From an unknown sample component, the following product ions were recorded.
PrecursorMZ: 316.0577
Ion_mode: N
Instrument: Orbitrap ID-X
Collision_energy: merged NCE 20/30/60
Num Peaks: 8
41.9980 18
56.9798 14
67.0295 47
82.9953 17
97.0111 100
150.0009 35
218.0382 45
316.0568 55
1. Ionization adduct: [M-H]-
2. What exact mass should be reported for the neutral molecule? 317.0657
3. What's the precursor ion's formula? C15H14N3OS2-
4. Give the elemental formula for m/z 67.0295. C3H3N2-
5. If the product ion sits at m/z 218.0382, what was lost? C5H6S
6. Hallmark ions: 41.9980 = cyanate
7. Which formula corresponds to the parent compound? C15H15N3OS2
8. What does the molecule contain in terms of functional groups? amide; thiophene; pyrazole
9. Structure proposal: Cc1csc(C(=O)NCC(c2ccsc2)n2cccn2)c1
